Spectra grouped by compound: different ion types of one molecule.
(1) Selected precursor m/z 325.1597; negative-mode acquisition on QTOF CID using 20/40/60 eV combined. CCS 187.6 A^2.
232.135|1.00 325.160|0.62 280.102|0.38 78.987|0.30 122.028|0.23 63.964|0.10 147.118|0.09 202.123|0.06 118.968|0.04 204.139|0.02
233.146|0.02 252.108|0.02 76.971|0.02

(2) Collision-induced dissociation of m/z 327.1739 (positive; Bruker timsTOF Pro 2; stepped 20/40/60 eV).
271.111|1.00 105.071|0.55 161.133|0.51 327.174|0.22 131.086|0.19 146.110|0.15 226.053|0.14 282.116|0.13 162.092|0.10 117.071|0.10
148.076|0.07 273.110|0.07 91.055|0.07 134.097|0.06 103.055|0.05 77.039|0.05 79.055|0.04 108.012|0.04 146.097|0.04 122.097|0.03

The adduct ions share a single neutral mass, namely 326.1670 from 325.1597 as [M-H]-, 326.1666 from 327.1739 as [M+H]+.
- Give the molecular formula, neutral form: C16H26N2O3S
- Can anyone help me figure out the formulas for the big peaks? from the [M+H]+ precursor, 271.111 C12H19N2O3S+, 161.133 C12H17+, 146.110 C11H14+, 131.086 C10H11+, 105.071 C8H9+
- Predicted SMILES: N(CCc1ccc(C(C)(C)C)cc1)C(=O)CS(=O)(=O)N(C)C
